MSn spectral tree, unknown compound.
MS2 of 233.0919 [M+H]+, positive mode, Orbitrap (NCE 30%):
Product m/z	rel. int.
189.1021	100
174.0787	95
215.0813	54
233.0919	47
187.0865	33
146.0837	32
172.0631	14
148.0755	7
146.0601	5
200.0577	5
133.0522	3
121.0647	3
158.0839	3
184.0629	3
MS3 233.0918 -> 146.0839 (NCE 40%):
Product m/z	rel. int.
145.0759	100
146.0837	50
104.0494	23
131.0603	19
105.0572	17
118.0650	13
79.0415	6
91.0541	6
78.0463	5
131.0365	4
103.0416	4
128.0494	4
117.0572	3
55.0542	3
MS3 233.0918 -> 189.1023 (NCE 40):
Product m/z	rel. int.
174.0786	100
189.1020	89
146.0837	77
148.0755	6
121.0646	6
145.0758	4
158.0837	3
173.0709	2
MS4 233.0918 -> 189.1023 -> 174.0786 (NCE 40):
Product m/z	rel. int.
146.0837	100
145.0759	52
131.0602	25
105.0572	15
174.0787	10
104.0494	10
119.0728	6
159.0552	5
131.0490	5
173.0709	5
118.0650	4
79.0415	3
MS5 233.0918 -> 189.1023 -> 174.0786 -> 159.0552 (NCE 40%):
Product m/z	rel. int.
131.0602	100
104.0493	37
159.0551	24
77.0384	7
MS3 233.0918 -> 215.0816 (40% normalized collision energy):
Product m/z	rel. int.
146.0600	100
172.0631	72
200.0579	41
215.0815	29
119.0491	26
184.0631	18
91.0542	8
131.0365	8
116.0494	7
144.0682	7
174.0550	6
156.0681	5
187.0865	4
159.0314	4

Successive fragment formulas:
C12H13N2O3+ -(C3H3O3)-> C9H10N2+
C12H13N2O3+ -(CO2)-> C11H13N2O+ -(CH3)-> C10H10N2O+ -(CH3)-> C9H7N2O+
C12H13N2O3+ -(H2O)-> C12H11N2O2+
{"formula": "C12H12N2O3", "smiles": "c1cc(OC)ccc1-n1nc(C(=O)O)cc1C", "name": "1-(4-methoxyphenyl)-5-methyl-1H-pyrazole-3-carboxylic acid"}
